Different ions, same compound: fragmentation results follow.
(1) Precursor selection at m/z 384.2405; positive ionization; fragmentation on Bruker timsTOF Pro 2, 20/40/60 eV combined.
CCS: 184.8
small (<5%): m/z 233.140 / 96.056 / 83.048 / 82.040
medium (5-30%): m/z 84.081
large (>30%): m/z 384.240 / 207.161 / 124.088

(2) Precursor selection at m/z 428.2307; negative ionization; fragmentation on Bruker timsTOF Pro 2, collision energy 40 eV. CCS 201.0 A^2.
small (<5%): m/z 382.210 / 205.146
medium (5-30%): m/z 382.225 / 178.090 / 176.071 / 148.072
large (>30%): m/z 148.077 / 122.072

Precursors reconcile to 383.2332 from 384.2405 as [M+H]+; 383.2325 from 428.2307 as [M+HCOO]-.
Formula: C21H29N5O2
Fragments: from the [M+H]+ precursor, 207.161 C11H19N4+, 124.088 C6H10N3+, 84.081 C5H10N+
Smiles: C1(c2nnc3n2CCCC3)CCCCN1C(=O)NCc1cccc(OCC)c1
